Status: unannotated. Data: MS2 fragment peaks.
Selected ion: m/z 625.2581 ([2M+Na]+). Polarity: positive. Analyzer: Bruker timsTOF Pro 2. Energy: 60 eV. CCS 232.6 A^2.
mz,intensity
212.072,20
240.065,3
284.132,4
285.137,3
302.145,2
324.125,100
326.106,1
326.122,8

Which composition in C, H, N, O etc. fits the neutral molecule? C14H23NO4S
Report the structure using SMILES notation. O=C(N1CCCC2(CCS(=O)(=O)C2)C1)C1(O)CCCC1
